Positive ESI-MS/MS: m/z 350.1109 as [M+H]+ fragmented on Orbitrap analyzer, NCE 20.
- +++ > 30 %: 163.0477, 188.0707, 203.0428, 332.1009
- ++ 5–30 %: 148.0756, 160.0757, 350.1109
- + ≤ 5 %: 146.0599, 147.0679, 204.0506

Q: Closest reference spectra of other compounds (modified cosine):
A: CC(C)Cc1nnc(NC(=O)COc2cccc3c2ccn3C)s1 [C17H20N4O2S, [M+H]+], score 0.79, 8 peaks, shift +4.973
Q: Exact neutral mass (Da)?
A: 349.1038
Q: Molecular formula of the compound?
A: C17H14F3N3O2
Q: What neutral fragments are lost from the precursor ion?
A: H2O (water) to 332.1009
Q: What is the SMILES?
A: Cn1ccc2c(OCC(=O)Nc3ccc(C(F)(F)F)cn3)cccc21
Q: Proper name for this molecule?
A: EiM08-38356
